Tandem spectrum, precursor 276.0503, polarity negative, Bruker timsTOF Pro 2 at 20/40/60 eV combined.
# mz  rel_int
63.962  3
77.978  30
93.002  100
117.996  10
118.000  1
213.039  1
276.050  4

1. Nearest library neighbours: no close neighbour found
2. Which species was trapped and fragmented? [M-H]-
3. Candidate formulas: C11H13F2NO3S (-3.0 ppm), C7H17Cl2N3O4 (-7.3 ppm), C10H12FNO7 (-8.0 ppm), C8H17ClFNO4S (+9.0 ppm), C12H11F4NS (+9.9 ppm); 38 CHNOPSFCl formulas within 10 ppm
4. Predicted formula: C11H13F2NO3S
5. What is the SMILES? C(C(=O)NC(C)c1ccc(F)cc1F)S(C)(=O)=O
